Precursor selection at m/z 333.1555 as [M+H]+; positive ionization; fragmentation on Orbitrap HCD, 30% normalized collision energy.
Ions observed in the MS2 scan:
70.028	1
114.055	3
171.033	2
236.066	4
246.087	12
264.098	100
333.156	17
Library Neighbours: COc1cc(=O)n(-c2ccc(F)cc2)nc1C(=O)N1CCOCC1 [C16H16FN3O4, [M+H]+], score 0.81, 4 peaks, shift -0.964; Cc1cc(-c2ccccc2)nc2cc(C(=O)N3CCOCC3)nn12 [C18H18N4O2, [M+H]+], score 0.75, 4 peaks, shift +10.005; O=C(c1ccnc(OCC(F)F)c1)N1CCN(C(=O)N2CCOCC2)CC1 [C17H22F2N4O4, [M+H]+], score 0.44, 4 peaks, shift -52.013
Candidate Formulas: C16H20N4O4 (-0.7 ppm), C12H24F3N2O3P (+1.7 ppm), C10H26Cl2N6O2 (-3.6 ppm), C16H23ClF2N2O (+4.6 ppm); 24 CHNOPSFCl formulas within 5 ppm
Formula: C16H20N4O4
Precursor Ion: C16H21N4O4+
Groups: ester, amide, morpholine, pyrazole, pyrimidine
Smiles: CCOC(=O)c1c(C)nc2cc(C(=O)N3CCOCC3)nn2c1C
